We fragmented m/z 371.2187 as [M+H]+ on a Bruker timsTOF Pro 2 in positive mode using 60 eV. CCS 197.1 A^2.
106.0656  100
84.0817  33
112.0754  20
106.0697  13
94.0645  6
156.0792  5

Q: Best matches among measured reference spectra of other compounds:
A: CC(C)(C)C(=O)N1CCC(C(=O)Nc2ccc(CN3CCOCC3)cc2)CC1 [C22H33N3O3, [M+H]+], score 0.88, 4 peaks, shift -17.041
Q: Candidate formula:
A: C19H26N6O2
Q: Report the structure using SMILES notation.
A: CC(C)(C)C(=O)N1CCC(C(=O)Nc2ccc(Cc3nnn[nH]3)cc2)CC1
